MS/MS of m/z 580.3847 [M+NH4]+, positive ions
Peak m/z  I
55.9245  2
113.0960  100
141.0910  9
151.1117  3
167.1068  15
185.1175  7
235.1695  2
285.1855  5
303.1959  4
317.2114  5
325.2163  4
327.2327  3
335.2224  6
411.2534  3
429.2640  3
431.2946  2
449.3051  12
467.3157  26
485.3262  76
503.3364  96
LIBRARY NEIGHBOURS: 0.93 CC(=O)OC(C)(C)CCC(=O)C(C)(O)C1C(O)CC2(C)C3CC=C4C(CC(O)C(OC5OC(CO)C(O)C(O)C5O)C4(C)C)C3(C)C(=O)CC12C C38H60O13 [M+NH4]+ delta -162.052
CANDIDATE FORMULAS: C28H47ClN8O2 (-0.3 ppm), C32H50O8 (+0.5 ppm), C20H51ClN10O4S (+0.8 ppm), C28H49ClF6N2 (+3.6 ppm), C29H55Cl2F3O2 (-4.0 ppm); 91 CHNOPSFCl formulas within 5 ppm
FORMULA: C32H50O8
FRAGMENTS: 503.3364 C30H47O6+, 485.3262 C30H45O5+, 113.0960 C7H13O+
RDBE: 8
CLASS: Steroids and steroid derivatives / Cucurbitacins
NP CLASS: Terpenoids > Triterpenoids > Cucurbitane triterpenoids
SMILES: CC(=O)OC(C)(C)CCC(=O)C(C)(O)C1C(O)CC2(C)C3CC=C4C(CC(O)C(O)C4(C)C)C3(C)C(=O)CC12C
NAME: Cucurbitacin IIa
INSTRUMENT: Orbitrap ID-X
COLLISION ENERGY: NCE 20%
